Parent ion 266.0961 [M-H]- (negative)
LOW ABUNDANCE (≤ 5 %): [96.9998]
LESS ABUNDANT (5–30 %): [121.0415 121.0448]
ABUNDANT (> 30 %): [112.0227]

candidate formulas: C12H17N3O2S (-2.9 ppm), C12H14F5N (-4.7 ppm), C9H18FN3O3S (-7.2 ppm); 22 CHNOPSFCl formulas within 10 ppm
formula: C12H17N3O2S
smiles: CN1CC(NC(=O)CCc2cncs2)CCC1=O
instrument: Bruker timsTOF Pro 2
collision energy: 40 eV
ccs: 165.1
